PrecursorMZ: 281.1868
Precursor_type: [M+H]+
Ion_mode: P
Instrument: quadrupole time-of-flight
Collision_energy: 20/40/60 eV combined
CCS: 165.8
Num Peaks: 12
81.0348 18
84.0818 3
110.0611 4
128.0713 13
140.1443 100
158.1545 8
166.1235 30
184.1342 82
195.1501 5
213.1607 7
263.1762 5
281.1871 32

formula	C15H24N2O3
smiles	CC(C)(C)C1CCN(C(=O)NCc2ccco2)CC1O
